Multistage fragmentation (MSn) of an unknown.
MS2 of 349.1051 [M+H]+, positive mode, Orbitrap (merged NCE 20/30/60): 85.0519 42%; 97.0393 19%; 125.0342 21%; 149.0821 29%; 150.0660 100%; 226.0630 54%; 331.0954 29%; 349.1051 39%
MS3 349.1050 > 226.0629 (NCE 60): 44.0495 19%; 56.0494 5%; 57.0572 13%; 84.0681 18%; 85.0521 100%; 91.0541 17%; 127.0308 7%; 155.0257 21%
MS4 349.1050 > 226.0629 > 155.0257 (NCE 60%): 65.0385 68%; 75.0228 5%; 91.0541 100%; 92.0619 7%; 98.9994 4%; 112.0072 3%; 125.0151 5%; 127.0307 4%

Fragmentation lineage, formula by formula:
C16H18ClN4O3+ -(C5H5N3O)-> C11H13ClNO2+ -(C3H5NO)-> C8H8ClO+
Question: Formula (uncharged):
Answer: C16H17ClN4O3
Question: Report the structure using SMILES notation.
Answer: c1nccnc1C(=O)NCCNC(=O)COc1ccc(Cl)c(C)c1
